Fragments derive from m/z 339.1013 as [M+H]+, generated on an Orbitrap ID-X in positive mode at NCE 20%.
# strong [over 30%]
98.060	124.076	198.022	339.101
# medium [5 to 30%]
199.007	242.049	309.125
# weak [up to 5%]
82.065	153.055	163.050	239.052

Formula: C15H18N2O5S
Smiles: Cc1cc(C(=O)O)ccc1S(=O)(=O)NC(C)c1c(C)noc1C
